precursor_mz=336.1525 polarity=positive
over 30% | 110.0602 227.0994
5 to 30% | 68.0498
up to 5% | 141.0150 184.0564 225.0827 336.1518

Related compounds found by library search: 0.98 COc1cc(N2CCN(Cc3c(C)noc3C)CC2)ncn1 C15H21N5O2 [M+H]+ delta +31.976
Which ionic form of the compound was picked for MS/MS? [M+H]+
Formula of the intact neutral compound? C17H19F2N3O2
Give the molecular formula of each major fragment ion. 227.0994 C11H13F2N2O+; 110.0602 C6H8NO+; 68.0498 C4H6N+
Double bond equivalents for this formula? 9
Which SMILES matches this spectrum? Cc1noc(C)c1CN1CCN(C(=O)c2c(F)cccc2F)CC1
Instrument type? Bruker timsTOF Pro 2
Collision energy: 20 eV
CCS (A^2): 180.2
